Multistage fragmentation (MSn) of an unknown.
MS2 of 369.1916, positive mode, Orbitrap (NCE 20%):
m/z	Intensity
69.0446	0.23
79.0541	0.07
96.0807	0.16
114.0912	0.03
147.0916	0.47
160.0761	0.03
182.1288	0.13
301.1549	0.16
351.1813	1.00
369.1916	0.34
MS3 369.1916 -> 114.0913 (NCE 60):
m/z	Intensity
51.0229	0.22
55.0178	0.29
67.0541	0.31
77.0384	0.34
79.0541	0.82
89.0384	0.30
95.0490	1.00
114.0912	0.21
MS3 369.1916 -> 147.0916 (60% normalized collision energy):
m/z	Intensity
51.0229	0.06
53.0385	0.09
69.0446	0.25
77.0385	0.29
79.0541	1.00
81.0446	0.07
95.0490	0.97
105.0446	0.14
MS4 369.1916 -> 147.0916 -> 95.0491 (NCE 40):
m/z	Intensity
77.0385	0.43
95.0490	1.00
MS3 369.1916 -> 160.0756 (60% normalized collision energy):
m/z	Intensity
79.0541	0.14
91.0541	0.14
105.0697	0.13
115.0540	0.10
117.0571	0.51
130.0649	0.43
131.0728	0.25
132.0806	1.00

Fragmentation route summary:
C20H25N4O3+ -(C14H13N3O2)-> C6H12NO+
C20H25N4O3+ -(C11H14N2O3)-> C9H11N2+
C20H25N4O3+ -(C10H15N3O2)-> C10H10NO+
ADDUCT	[M+H]+
FORMULA	C20H24N4O3
SMILES	O=C1CCc2cc(CC(=O)NC3CC(Cn4cccn4)CC3O)ccc2N1
